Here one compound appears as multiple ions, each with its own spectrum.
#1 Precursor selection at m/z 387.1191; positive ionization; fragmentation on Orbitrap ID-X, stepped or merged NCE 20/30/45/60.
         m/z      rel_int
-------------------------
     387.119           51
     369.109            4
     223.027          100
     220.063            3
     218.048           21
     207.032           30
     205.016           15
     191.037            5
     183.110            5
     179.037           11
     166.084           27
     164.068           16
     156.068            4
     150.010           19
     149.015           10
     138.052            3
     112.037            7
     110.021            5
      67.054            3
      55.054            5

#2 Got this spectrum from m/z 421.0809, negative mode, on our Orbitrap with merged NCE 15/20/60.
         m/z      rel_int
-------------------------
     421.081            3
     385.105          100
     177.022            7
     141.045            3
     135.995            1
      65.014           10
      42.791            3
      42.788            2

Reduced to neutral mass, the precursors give 386.1118 from 387.1191 as [M+H]+; 386.1115 from 421.0809 as [M+Cl]-.
Suggest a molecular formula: C17H18ClF3N4O. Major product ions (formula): from the [M+Cl]- precursor, 385.105 C17H17ClF3N4O-; 141.045 C9H5N2-; 65.014 C3HN2-. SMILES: O=C(NCC1CCN(CC(F)(F)F)C1)c1cc(-c2ccccc2Cl)n[nH]1.
